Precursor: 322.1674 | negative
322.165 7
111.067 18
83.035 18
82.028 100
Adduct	[M-H]-
Neutral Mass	323.1746
Formula	C18H21N5O
Smiles	CCOc1ccc(CNc2ccc(CNc3ncn[nH]3)cc2)cc1
Name	N-{4-[(4-ethoxybenzyl)amino]benzyl}-1H-1,2,4-triazol-5-amine
Instrument	Orbitrap ID-X
Collision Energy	NCE 30
